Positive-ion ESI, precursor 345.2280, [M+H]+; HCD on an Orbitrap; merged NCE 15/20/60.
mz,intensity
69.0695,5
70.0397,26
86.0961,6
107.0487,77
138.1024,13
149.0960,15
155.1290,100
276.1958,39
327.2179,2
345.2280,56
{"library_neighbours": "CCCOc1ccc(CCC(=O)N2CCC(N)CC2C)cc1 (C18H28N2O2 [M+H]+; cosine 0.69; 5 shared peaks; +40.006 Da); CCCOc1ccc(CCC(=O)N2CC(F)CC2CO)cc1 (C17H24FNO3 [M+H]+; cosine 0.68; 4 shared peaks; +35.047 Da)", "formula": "C19H28N4O2", "precursor_ion": "C19H29N4O2+", "groups": "amide; benzene ring", "smiles": "CCCOc1ccc(CCC(=O)NC(Cn2nccn2)C(C)C)cc1"}
